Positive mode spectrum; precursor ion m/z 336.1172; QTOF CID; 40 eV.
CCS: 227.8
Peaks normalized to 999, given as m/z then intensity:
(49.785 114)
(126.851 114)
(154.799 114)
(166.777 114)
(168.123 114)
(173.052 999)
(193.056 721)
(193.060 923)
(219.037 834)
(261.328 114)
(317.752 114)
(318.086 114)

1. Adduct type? [M+H]+
2. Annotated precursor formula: C13H17F3N3O4+
3. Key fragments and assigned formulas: 219.037 C8H6F3N2O2+, 193.060 C9H9N2O3+, 173.052 C7H7F2N2O+
4. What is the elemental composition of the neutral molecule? C13H16F3N3O4
5. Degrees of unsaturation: 6
6. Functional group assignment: alcohol; urea; pyridine; trifluoromethyl
7. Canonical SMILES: O=C(Nc1cccn(CC(F)(F)F)c1=O)NC1(CO)CCOC1
